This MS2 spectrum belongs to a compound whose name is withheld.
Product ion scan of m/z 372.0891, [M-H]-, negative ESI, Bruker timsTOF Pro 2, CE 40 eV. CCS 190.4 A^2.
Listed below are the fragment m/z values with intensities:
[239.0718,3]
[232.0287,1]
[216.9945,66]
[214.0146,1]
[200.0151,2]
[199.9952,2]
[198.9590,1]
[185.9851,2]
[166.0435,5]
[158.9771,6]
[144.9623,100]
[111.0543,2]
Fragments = 216.9945 C8H7Cl2N2O-, 166.0435 C9H9ClN-, 158.9771 C7H5Cl2-, 144.9623 C6H3Cl2-
Formula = C16H21Cl2N3O3
Rdbe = 7
Smiles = CN1CC(NC(=O)N(CCCO)Cc2ccc(Cl)c(Cl)c2)CC1=O
